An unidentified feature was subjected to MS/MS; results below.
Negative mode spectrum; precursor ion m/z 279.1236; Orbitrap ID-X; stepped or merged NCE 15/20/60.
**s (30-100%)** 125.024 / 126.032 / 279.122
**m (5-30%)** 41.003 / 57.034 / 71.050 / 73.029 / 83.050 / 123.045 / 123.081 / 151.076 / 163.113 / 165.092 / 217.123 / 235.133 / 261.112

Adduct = [M-H]-
Formula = C15H20O5
Smiles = CC1=C2CC3OC3(C)CCC3OC3(C)CC2(O)OC1=O
